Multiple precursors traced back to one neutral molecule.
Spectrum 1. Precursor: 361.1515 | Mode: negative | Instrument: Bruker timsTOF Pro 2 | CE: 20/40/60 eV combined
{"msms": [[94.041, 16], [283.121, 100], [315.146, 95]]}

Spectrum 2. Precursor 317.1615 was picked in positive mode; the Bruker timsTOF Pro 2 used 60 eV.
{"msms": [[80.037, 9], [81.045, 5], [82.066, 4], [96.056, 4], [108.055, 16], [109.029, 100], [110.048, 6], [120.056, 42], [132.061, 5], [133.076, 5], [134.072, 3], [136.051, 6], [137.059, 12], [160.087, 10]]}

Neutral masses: 316.1533 from 361.1515 as [M+HCOO]-, 316.1542 from 317.1615 as [M+H]+.
Formula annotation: C16H20N4O3. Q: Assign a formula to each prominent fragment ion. from the [M+H]+ precursor, 160.087 C9H10N3+, 137.059 C8H9O2+, 120.056 C6H6N3+, 109.029 C6H5O2+, 108.055 C5H6N3+. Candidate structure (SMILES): COC1CC(CNC(=O)c2cocc2C)N(c2ccncn2)C1.
